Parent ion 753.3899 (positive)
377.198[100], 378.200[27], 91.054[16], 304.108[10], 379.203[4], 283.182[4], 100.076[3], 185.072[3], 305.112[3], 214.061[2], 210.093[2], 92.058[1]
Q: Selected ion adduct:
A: [2M+H]+
Q: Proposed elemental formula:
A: C22H24N4O2
Q: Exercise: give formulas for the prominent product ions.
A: 377.198 C22H25N4O2+, 304.108 C18H14N3O2+, 100.076 C5H10NO+, 91.054 C7H7+
Q: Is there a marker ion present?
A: 91.054 = benzyl/tropylium
Q: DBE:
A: 13
Q: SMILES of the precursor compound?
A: CCN(CC)C(=O)c1ccc(NC(=O)c2cnn(Cc3ccccc3)c2)cc1
Q: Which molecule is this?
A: 1-benzyl-N-[4-(diethylcarbamoyl)phenyl]-1H-pyrazole-4-carboxamide
Q: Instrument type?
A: Bruker timsTOF Pro 2
Q: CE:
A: stepped 20/40/60 eV
Q: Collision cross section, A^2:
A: 288.8
